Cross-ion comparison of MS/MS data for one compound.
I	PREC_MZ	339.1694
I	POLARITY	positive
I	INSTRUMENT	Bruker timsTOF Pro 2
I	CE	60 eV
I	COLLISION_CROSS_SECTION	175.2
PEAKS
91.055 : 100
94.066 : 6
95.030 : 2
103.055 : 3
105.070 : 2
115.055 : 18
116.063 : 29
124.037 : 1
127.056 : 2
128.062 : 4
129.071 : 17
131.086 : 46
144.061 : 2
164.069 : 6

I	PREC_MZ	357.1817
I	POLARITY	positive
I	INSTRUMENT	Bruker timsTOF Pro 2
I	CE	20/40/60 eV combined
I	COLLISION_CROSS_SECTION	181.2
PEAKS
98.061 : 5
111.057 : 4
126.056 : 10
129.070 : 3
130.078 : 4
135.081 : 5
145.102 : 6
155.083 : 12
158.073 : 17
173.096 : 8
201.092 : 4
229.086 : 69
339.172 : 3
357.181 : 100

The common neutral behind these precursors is 356.1727 from 339.1694 as [M+H-H2O]+; 356.1744 from 357.1817 as [M+H]+.
Q: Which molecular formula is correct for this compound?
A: C20H24N2O4
Q: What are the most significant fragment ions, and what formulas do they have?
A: from the [M+H]+ precursor, 229.086 C14H13O3+, 173.096 C12H13O+, 158.073 C11H10O+, 155.083 C7H11N2O2+, 126.056 C6H8NO2+
Q: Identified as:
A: (4aR,7aS)-4-{5-[(2,4-dimethylphenoxy)methyl]furan-2-carbonyl}-octahydropyrrolo[3,4-b][1,4]oxazine
Q: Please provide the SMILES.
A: Cc1ccc(OCc2ccc(C(=O)N3CCOC4CNCC43)o2)c(C)c1
